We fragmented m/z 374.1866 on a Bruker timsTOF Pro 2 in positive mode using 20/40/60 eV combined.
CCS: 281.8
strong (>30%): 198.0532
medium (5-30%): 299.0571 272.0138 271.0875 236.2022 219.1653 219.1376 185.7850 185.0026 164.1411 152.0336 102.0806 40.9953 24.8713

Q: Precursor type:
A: [M+H]+
Q: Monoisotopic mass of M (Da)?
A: 373.1790
Q: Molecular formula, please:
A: C23H23N3O2
Q: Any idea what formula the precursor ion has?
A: C23H24N3O2+
Q: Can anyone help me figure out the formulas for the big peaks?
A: 271.0875 C18H11N2O+; 102.0806 C4H10N2O+
Q: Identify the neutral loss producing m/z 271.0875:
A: C5H13NO
Q: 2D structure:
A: CN1CCN(C(=O)c2ccc(Oc3cccnc3)cc2)C(c2ccccc2)C1
